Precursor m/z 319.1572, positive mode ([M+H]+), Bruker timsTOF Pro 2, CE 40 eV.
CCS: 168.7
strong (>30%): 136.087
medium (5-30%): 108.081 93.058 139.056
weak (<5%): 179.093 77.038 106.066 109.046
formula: C16H19FN4O2
smiles: COc1ccc(F)cc1CC(=O)NC1CCc2nnn(C)c2C1
